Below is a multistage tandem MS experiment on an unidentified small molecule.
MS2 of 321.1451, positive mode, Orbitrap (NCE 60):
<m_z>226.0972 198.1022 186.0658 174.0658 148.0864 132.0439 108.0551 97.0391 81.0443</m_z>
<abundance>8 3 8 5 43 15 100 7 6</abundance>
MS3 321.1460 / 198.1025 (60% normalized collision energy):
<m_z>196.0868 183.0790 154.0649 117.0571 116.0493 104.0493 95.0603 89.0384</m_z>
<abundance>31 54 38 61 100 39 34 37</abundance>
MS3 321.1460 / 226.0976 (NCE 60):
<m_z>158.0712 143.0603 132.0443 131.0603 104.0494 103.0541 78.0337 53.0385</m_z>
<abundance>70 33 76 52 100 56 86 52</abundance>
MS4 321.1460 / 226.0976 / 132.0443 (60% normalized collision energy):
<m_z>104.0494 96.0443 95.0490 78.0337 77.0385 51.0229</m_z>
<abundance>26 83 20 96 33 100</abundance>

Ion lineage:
C17H17N6O+, minus C5H5N3O gives C12H12N3+
C17H17N6O+, minus C4H5N3 gives C13H12N3O+, minus C5H6N2 gives C8H6NO+
Determine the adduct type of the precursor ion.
[M+H]+
Proposed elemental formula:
C17H16N6O
Compound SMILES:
c1ccnc(N2CC(Cn3nc(-c4ccncc4)ccc3=O)C2)n1
